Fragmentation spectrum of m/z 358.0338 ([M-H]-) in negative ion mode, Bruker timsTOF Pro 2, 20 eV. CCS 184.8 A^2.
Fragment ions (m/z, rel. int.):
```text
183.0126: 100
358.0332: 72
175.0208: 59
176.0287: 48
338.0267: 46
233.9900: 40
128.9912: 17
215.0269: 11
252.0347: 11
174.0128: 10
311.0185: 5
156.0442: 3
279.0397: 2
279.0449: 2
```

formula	C16H11ClFN5S
name	N-[(2-chloro-6-fluorophenyl)methyl]-6-(pyridin-3-yl)imidazo[2,1-b][1,3,4]thiadiazol-2-amine
smiles	Fc1cccc(Cl)c1CNc1nn2cc(-c3cccnc3)nc2s1
